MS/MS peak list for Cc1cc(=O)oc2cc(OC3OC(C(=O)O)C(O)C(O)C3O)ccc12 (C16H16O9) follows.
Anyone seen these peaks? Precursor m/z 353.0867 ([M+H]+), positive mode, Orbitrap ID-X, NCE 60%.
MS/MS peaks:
177.0548 100 C10H9O3+
105.0697 18
121.0647 11
79.0540 4
103.0540 3 C8H7+
133.0647 3 C9H9O+
149.0596 2 C9H9O2+
